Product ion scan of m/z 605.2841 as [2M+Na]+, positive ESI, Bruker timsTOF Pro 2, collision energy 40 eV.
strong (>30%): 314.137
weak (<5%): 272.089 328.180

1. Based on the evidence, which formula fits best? C16H21NO4
2. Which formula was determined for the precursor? C32H42N2NaO8+
3. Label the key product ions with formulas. 314.137 C16H21NNaO4+
4. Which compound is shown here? 1-{2-[2-(propan-2-yloxy)phenyl]acetyl}pyrrolidine-3-carboxylic acid
5. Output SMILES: CC(C)Oc1ccccc1CC(=O)N1CCC(C(=O)O)C1
